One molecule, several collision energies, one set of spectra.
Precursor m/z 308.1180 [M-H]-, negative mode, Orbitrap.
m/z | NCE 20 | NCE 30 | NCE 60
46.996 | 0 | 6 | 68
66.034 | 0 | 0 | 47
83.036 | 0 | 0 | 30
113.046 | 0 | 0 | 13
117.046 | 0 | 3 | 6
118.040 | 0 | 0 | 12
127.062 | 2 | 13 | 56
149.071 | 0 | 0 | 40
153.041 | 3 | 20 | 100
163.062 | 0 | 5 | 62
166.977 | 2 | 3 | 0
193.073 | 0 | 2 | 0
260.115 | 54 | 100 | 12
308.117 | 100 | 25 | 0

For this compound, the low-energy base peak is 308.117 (C13H18N5O2S-) and the high-energy base peak is 153.041 (C5H5N4O2-).
Fragments: 260.115 C12H14N5O2-; 163.062 C7H7N4O-; 153.041 C5H5N4O2-; 149.071 C8H9N2O-; 127.062 C4H7N4O-; 113.046 C3H5N4O-; 83.036 C2H3N4-; 66.034 C4H4N-
Formula: C13H19N5O2S
Smiles: COCc1nc(NC(=O)C(CCSC)n2cccc2)n[nH]1
